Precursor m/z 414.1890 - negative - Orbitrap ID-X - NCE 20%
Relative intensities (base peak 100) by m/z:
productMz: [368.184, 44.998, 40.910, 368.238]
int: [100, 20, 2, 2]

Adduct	[M+HCOO]-
Neutral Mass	369.1913
Precursor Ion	C19H24N7O4-
Fragments	368.184 C18H22N7O2-
Neutral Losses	CH2O2 (formic acid from the adduct) to 368.184
Formula	C18H23N7O2
Rdbe	11
Groups	amide, pyrrolidine
Smiles	n12nnnc1ccc(N1CC3CCCC3(CNC(=O)C3=CCOCC3)C1)n2
